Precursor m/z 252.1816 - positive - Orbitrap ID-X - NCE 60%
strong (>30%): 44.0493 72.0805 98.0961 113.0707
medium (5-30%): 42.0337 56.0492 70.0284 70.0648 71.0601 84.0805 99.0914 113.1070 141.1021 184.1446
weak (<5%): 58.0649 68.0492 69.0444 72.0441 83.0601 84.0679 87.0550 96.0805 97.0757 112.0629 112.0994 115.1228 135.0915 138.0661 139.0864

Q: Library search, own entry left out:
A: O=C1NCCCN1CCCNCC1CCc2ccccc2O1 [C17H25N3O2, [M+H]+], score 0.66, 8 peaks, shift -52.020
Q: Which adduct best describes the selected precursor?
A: [M+H]+
Q: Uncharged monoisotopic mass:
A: 251.1746
Q: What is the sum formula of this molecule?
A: C12H21N5O
Q: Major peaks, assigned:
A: 184.1446 C9H18N3O+; 113.0707 C5H9N2O+; 98.0961 C6H12N+; 72.0805 C4H10N+; 70.0648 C4H8N+; 70.0284 C3H4NO+; 56.0492 C3H6N+; 44.0493 C2H6N+
Q: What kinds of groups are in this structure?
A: tertiary amine; urea; piperazine; imidazole
Q: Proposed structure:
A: CCN1CCN(C(=O)NCCn2ccnc2)CC1
